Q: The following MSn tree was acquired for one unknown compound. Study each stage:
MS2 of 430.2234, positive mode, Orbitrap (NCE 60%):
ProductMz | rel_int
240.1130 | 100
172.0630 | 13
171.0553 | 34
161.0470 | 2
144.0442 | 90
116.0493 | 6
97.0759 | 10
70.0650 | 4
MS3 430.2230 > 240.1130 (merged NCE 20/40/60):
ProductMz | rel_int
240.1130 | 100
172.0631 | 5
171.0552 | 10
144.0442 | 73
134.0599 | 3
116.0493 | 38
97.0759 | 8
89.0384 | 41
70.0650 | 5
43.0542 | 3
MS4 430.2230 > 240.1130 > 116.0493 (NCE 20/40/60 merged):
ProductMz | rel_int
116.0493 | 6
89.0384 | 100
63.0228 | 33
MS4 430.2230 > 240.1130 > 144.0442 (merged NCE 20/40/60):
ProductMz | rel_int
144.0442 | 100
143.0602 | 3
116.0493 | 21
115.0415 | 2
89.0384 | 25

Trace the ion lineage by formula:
C25H28N5O2+ -(C11H14N2O)-> C14H14N3O+ -(C6H8N2O)-> C8H6N+
C25H28N5O2+ -(C11H14N2O)-> C14H14N3O+ -(C5H8N2)-> C9H6NO+
{"adduct": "[M+H]+", "formula": "C25H27N5O2", "smiles": "CCCc1nnc(-c2cc3ccccc3n2CC(=O)N2CCN(c3ccccc3)CC2)o1"}
